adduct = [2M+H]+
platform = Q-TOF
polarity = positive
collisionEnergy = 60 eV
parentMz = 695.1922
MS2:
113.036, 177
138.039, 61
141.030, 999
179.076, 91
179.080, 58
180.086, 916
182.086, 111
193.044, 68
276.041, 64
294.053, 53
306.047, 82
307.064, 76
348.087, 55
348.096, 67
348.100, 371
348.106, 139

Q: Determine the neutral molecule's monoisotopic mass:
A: 347.0940
Q: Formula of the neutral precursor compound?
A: C16H17N3O4S
Q: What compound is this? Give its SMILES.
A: CC1CCN(C(=O)CN2C(=O)C(=O)N(C)C2=O)c2ccccc2S1
Q: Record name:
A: 1-methyl-3-[2-(2-methyl-2,3,4,5-tetrahydro-1,5-benzothiazepin-5-yl)-2-oxoethyl]imidazolidine-2,4,5-trione
